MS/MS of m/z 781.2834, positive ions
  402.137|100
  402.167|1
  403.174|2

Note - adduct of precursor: [2M+Na]+. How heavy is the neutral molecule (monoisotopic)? 379.1467. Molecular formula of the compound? C20H21N5OS. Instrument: Bruker timsTOF Pro 2. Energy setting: 60 eV. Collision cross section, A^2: 281.7.
